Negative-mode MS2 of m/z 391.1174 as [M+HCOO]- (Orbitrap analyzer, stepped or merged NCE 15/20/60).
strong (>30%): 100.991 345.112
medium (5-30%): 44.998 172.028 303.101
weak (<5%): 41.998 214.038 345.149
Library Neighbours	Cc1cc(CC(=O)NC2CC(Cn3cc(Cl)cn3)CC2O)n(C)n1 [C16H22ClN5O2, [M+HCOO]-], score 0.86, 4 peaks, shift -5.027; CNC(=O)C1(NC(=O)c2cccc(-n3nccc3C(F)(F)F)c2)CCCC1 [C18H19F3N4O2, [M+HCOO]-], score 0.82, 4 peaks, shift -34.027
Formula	C17H19ClN4O2
Precursor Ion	C18H20ClN4O4-
Fragments	345.112 C17H18ClN4O2-; 303.101 C15H16ClN4O-; 172.028 C6H7ClN3O-; 100.991 C3H2ClN2-; 41.998 CNO-
Smiles	CC(=O)N1CCC(NC(=O)CCn2cc(Cl)cn2)c2ccccc21
